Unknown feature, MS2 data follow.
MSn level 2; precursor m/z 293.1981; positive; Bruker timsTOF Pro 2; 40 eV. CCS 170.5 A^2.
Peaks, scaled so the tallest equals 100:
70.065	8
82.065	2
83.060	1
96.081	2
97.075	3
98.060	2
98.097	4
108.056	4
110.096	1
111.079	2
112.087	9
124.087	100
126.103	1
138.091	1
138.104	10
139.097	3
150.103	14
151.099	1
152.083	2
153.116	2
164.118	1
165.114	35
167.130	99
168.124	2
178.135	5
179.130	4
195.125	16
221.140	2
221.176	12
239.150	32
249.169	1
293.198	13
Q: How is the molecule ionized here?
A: [M+H]+
Q: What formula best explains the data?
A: C15H24N4O2
Q: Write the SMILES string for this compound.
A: CC(OCC1CC1)C(=O)N1CCn2c(nnc2C(C)C)C1
